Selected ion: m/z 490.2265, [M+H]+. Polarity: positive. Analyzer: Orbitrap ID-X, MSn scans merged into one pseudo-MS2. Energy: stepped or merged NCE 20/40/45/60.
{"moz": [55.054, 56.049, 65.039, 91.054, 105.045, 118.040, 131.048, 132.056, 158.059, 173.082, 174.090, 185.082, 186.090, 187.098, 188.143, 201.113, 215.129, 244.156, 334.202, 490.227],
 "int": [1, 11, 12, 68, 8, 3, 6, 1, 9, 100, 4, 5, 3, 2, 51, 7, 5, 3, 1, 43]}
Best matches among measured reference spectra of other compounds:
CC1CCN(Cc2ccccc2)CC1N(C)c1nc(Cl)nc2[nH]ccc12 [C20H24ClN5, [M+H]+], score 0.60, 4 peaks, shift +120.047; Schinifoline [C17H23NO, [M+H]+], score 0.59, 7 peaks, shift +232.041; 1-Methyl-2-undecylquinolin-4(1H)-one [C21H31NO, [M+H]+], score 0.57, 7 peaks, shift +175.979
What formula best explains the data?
C27H31N5O2S
Enter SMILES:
Cc1ccc(S(=O)(=O)n2ccc3c(N(C)C4CN(Cc5ccccc5)CCC4C)ncnc32)cc1
